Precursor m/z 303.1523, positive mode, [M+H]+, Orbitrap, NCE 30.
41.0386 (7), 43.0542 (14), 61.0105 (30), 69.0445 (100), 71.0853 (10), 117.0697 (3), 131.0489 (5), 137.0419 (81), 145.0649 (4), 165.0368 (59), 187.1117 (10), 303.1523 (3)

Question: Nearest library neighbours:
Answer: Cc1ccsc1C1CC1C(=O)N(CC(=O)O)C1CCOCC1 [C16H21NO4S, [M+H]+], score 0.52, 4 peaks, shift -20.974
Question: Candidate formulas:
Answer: C17H22N2OS (-0.9 ppm), C15H24FO3P (+1.0 ppm), C10H19FN8S (+4.2 ppm); 16 CHNOPSFCl formulas within 5 ppm
Question: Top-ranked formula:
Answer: C17H22N2OS
Question: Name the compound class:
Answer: Phenol ethers
Question: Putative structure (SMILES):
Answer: CCCCCOc1ccccc1C(=CSC)n1ccnc1
Question: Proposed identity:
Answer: Neticonazole
